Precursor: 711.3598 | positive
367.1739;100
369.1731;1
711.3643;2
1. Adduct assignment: [2M+Na]+
2. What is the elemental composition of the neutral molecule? C18H24N4O3
3. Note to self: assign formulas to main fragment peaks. 367.1739 C18H24N4NaO3+
4. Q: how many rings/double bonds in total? 9
5. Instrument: Bruker timsTOF Pro 2
6. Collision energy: 20 eV
7. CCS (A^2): 265.0
